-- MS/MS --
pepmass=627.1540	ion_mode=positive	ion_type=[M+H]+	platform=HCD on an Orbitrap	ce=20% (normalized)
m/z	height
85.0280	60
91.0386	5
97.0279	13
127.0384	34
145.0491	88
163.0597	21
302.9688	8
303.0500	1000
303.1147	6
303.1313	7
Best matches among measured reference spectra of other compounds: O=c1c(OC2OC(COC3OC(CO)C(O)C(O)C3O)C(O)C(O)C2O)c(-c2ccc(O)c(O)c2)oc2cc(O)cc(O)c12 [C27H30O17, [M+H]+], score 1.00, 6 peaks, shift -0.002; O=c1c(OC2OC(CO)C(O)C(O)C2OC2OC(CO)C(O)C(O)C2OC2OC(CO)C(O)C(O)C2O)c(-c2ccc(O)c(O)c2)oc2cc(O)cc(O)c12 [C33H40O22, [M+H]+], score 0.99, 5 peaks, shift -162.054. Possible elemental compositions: C15H36Cl2F3N10O3PS2 (-2.0 ppm), C23H25F3N10O4S2 (+2.2 ppm), C27H30O17 (-2.5 ppm); 561 CHNOPSFCl formulas within 5 ppm. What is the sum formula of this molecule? C27H30O17. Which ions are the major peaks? 303.0500 C15H11O7+; 145.0491 C6H9O4+; 85.0280 C4H5O2+. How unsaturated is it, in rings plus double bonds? 13. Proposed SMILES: O=c1c(OC2OC(CO)C(OC3OC(CO)C(O)C(O)C3O)C(O)C2O)c(-c2ccc(O)c(O)c2)oc2cc(O)cc(O)c12. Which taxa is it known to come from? Prunus persica, Prunus dulcis, Prunus avium.
